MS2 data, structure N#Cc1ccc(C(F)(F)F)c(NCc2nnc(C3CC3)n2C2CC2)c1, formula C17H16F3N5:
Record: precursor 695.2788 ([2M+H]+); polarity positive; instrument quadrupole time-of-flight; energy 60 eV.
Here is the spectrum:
DOMINANT, >30% at m/z 162.1031 348.1441.
INTERMEDIATE, 5-30% at m/z 122.0720 150.1031 328.1369.
MINOR, <5% at m/z 134.0709 286.0913.
Ion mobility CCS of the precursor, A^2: 239.5
